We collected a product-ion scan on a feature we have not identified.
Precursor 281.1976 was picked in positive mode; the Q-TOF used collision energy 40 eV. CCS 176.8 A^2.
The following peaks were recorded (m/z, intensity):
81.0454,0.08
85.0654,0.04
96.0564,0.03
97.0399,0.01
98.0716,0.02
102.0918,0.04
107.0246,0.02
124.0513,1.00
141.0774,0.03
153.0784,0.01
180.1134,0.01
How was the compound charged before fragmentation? [M+H]+. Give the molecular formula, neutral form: C14H24N4O2. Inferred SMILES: CCC(C)n1ncc(NC(=O)NC2CCOCC2)c1C. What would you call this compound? 3-[1-(butan-2-yl)-5-methyl-1H-pyrazol-4-yl]-1-(oxan-4-yl)urea.
